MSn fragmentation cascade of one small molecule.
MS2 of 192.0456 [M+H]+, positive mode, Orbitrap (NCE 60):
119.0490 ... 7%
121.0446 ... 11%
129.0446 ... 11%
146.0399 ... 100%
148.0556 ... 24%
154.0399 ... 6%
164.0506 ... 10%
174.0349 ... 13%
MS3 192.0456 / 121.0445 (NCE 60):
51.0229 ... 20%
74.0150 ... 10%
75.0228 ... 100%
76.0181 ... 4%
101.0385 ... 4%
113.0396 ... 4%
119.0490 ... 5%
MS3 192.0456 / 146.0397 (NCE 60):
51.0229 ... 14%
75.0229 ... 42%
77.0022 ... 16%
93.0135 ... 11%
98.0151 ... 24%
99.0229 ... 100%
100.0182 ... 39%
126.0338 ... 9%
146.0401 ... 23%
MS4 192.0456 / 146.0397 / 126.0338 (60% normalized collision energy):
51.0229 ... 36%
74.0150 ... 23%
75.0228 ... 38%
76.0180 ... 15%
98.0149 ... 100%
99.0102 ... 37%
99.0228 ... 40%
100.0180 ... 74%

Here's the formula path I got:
C10H7FNO2+, minus CH2O2 gives C9H5FN+, minus FH gives C9H4N+
formula	C10H6FNO2
smiles	O=C(O)c1ccc(F)c2ccncc12
name	5-fluoroisoquinoline-8-carboxylic acid
